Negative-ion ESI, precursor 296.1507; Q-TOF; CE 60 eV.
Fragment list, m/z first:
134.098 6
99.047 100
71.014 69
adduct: [M-H]-
candidate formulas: C8H23N7O3S (-1.1 ppm), C15H23NO5 (+1.2 ppm), C16H24FNOS (+5.8 ppm), C19H23NS (+9.6 ppm); 18 CHNOPSFCl formulas within 10 ppm
formula: C15H23NO5
smiles: C1(C(=O)O)(C2(O)CCCN(C(=O)OC3CCC3)C2)CCC1
name: 1-[1-(cyclobutoxycarbonyl)-3-hydroxypiperidin-3-yl]cyclobutane-1-carboxylic acid
